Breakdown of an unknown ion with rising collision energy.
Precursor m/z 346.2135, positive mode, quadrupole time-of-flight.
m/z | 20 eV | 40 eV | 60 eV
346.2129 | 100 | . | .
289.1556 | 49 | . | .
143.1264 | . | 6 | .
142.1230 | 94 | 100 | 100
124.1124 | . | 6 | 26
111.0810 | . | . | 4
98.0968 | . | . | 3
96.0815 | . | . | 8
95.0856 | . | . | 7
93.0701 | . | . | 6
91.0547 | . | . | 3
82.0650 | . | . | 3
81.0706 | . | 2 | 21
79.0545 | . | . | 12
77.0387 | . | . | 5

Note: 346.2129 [C19H28N3O3+] is the top peak at low CE, replaced by 142.1230 [C8H16NO+] once the energy is high.
Which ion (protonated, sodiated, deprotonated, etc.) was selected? [M+H]+
Key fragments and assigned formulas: 289.1556 C16H21N2O3+; 142.1230 C8H16NO+; 124.1124 C8H14N+; 81.0706 C6H9+; 79.0545 C6H7+
Which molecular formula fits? C19H27N3O3
Any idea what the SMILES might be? O=C(CN1CCCC(CCO)C1)Nc1ccccc1C(=O)NC1CC1
